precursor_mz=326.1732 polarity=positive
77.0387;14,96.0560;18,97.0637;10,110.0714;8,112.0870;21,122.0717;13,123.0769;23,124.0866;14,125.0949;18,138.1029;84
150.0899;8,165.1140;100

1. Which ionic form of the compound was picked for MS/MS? [M+H]+
2. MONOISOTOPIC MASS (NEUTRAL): 325.1651
3. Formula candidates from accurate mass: C13H20FN7O2 (-1.0 ppm), C16H19N7O (+2.5 ppm), C8H20F5N7O (+3.0 ppm), C11H25FN5O3P (-6.1 ppm); 33 CHNOPSFCl formulas within 10 ppm
4. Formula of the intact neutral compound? C16H19N7O
5. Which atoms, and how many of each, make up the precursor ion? C16H20N7O+
6. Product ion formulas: 165.1140 C8H13N4+, 138.1029 C7H12N3+, 124.0866 C6H10N3+, 122.0717 C6H8N3+, 112.0870 C5H10N3+, 110.0714 C5H8N3+, 96.0560 C4H6N3+, 77.0387 C6H5+
7. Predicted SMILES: CC(C)c1nnc2n1CCN(C(=O)Cn1nnc3ccccc31)C2
8. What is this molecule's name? 2-(1H-1,2,3-benzotriazol-1-yl)-1-[3-(propan-2-yl)-5H,6H,7H,8H-[1,2,4]triazolo[4,3-a]pyrazin-7-yl]ethan-1-one
9. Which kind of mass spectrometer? Bruker timsTOF Pro 2
10. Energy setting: 60 eV
11. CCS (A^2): 171.2
